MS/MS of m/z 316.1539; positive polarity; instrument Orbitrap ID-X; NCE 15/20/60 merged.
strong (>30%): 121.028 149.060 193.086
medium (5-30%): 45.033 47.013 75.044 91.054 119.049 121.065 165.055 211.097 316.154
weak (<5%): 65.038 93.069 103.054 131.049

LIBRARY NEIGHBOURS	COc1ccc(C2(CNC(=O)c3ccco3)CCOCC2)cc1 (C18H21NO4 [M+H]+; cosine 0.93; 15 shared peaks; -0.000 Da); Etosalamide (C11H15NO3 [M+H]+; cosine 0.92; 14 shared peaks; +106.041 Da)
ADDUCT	[M+H]+
NEUTRAL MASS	315.1471
FORMULA	C18H21NO4
FRAGMENTS	193.086 C11H13O3+; 149.060 C9H9O2+; 121.065 C8H9O+; 121.028 C7H5O2+; 119.049 C8H7O+; 91.054 C7H7+; 75.044 C3H7O2+; 45.033 C2H5O+
GROUPS	amide; methoxy; benzene ring
SMILES	CCOCCOc1ccccc1C(=O)Nc1ccccc1OC
NAME	2-(2-ethoxyethoxy)-N-(2-methoxyphenyl)benzamide
